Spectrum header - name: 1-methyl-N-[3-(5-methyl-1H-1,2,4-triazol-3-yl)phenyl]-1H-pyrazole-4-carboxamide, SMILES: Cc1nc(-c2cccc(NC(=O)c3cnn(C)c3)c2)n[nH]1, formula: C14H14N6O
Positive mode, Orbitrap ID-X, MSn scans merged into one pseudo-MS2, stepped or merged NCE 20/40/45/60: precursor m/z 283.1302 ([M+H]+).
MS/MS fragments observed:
(283.1301) 79 <C14H15N6O+>, (201.0769) 3 <C10H9N4O+>, (175.0978) 3 <C9H11N4+>, (158.0711) 2 <C9H8N3+>, (109.0394) 100 <C5H5N2O+>
(83.0600) 5 <C4H7N2+>, (82.0285) 5, (54.0338) 2, (53.0385) 7, (42.0338) 3
